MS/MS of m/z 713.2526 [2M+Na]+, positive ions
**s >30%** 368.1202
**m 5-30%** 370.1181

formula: C18H20FN3OS
fragments: 368.1202 C18H20FN3NaOS+
instrument: Bruker timsTOF Pro 2
collision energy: 20 eV
ccs: 258.9
